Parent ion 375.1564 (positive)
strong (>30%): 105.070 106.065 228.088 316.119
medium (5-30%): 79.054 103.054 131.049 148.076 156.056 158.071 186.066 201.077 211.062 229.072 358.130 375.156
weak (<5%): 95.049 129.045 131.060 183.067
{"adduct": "[M+H]+", "formula": "C20H18N6O2", "smiles": "NC(=O)CC(Nc1nc2c(cnn2-c2ccccc2)c(=O)[nH]1)c1ccccc1", "instrument": "Orbitrap ID-X", "collision_energy": "stepped or merged NCE 20/30/60"}
